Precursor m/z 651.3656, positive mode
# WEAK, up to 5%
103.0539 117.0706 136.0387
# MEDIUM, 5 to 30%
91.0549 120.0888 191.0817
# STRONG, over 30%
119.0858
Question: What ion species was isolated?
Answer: [2M+H]+
Question: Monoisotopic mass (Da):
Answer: 325.1790
Question: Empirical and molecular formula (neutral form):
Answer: C19H23N3O2
Question: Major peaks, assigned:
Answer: 191.0817 C10H11N2O2+; 119.0858 C9H11+; 117.0706 C9H9+; 91.0549 C7H7+
Question: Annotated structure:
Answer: CCc1ccc(CNC(=O)NCc2cccc(C(=O)NC)c2)cc1
Question: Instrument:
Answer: Bruker timsTOF Pro 2
Question: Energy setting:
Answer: 60 eV
Question: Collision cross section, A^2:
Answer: 243.8
